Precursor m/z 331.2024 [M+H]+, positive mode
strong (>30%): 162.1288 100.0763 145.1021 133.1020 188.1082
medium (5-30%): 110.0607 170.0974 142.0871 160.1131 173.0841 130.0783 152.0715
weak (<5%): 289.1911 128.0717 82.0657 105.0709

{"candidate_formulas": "C10H28FN6O3P (+2.0 ppm), C19H26N2O3 (+2.4 ppm), C18H31ClO3 (-3.2 ppm), C17H23FN6 (-5.1 ppm), C16H30N2O3S (-7.8 ppm); 26 CHNOPSFCl formulas within 10 ppm", "formula": "C19H26N2O3", "fragments": "188.1082 C12H14NO+, 162.1288 C11H16N+, 145.1021 C11H13+, 133.1020 C10H13+, 100.0763 C5H10NO+", "smiles": "C1Cc2c(C)cc(C)cc2CN1C(=O)C1(O)CCCN(C(C)=O)C1", "instrument": "Bruker timsTOF Pro 2", "collision_energy": "40 eV", "ccs": "180.7"}
